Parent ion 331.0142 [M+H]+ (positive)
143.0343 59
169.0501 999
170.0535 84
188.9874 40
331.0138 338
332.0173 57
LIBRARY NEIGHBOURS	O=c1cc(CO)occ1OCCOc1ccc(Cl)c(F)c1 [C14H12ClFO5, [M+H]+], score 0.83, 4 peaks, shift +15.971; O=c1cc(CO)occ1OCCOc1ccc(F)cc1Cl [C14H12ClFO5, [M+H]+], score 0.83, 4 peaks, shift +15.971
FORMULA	C14H12Cl2O5
FRAGMENTS	188.9874 C8H7Cl2O+; 169.0501 C8H9O4+; 143.0343 C6H7O4+
SMILES	O=c1cc(CO)occ1OCCOc1cc(Cl)ccc1Cl
INSTRUMENT	Bruker timsTOF Pro 2
COLLISION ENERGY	20 eV
CCS	172.2
